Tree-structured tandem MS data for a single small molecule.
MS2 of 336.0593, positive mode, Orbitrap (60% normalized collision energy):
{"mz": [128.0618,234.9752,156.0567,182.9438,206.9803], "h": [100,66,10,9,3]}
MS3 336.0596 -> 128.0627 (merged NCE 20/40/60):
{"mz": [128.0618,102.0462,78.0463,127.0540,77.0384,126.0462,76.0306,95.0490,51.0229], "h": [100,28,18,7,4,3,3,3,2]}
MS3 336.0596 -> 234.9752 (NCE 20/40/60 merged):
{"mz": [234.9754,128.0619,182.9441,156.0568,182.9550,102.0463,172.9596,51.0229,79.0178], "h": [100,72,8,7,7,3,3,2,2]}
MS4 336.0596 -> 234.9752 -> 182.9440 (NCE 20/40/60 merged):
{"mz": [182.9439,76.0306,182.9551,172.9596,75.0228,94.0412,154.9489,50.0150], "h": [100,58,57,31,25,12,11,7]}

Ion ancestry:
C16H19BrNO2+ -(C6H11BrNO2)-> C10H8+
C16H19BrNO2+ -(C5H11NO)-> C11H8BrO+ -(C4H4)-> C7H4BrO+
Fragmented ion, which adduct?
[M+H]+
Give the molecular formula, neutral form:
C16H18BrNO2
Output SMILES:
Brc1ccc(-c2ccc(CNCC3CCCO3)o2)cc1
Compound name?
1-[5-(4-bromophenyl)furan-2-yl]-N-(tetrahydrofuran-2-ylmethyl)methanamine
